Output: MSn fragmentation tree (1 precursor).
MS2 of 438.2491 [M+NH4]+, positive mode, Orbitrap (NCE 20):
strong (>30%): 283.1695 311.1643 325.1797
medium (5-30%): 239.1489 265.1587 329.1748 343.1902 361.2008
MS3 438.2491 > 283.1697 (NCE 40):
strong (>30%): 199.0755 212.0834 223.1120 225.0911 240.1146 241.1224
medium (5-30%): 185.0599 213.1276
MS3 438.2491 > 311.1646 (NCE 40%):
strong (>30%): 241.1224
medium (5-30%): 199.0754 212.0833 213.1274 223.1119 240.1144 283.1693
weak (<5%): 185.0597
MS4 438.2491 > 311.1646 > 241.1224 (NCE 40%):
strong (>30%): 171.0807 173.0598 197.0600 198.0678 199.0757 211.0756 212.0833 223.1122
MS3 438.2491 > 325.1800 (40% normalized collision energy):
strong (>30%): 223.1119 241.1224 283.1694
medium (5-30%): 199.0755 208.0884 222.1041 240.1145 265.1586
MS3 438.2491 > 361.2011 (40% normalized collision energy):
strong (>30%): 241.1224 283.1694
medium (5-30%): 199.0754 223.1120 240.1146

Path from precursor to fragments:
C23H36NO7+ -(C4H13NO5)-> C19H23O2+
C23H36NO7+ -(C3H13NO4)-> C20H23O3+ -(C4H6O)-> C16H17O2+
C23H36NO7+ -(C2H11NO4)-> C21H25O3+
C23H36NO7+ -(C2H7NO2)-> C21H29O5+
Q: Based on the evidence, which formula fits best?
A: C23H32O7
Q: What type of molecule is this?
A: Diterpenoids
Q: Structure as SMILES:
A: COC(=O)C1(C)CCC(O)C2(C)c3cc(O)c(C(C)C)cc3C(O)C(OC(C)=O)C12
